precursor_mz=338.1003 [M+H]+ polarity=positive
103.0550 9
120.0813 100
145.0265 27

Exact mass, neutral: 337.0926
Chemical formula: C17H14F3NO3
Structure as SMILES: O=C(Cc1cc(F)c(F)cc1F)NC(Cc1ccccc1)C(=O)O
Instrument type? Bruker timsTOF Pro 2
Which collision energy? 40 eV
Collision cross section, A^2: 167.0
